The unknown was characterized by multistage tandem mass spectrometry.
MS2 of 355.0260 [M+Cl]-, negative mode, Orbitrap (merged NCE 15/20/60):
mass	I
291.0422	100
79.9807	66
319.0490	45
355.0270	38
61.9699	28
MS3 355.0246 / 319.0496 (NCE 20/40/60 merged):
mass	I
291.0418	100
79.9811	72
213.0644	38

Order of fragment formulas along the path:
C11H11ClF3N4O2S-, minus ClH gives C11H10F3N4O2S-
1. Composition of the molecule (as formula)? C11H11F3N4O2S
2. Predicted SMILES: NS(=O)(=O)CCc1cn(-c2ccccc2C(F)(F)F)nn1
